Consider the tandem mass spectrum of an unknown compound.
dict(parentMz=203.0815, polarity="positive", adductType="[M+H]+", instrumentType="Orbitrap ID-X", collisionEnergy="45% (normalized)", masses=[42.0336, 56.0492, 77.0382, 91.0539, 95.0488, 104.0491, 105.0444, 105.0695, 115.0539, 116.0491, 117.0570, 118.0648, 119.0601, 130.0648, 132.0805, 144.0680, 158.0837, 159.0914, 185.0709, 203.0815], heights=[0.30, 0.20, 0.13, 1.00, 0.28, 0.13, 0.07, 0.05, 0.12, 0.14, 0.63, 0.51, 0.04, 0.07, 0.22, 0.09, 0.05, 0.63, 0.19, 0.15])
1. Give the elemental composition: C11H10N2O2
2. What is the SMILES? Cn1nc(-c2ccccc2)cc1C(=O)O
3. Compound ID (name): 1-methyl-3-phenyl-1H-pyrazole-5-carboxylic acid
